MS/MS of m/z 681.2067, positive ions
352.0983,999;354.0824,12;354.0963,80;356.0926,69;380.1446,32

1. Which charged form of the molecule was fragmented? [2M+Na]+
2. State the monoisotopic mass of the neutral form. 329.1086
3. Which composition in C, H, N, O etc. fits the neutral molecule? C18H19NO3S
4. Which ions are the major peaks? 352.0983 C18H19NNaO3S+
5. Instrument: Bruker timsTOF Pro 2
6. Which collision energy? 40 eV
7. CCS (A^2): 255.9
